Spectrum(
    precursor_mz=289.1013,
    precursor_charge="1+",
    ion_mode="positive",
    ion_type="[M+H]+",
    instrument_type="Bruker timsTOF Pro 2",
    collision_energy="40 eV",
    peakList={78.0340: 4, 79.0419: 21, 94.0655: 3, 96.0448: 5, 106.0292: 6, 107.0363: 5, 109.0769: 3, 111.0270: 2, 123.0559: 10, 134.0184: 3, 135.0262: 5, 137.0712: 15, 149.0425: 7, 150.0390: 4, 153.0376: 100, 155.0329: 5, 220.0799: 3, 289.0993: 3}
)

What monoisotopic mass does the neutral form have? 288.0932
Formula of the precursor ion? C15H17N2O2S+
Which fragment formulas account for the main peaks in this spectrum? 153.0376 C8H9OS+; 149.0425 C9H9S+; 137.0712 C7H9N2O+; 123.0559 C6H7N2O+; 107.0363 C6H5NO+; 106.0292 C6H4NO+; 96.0448 C5H6NO+; 79.0419 C5H5N+
What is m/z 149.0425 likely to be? C9H9S+
Loss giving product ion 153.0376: C7H8N2O
Neutral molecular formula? C15H16N2O2S
Unsaturation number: 9
Substructures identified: amide, pyridine, thiophene
Structure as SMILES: CC1(CNC(=O)c2ccncc2)OCCc2sccc21
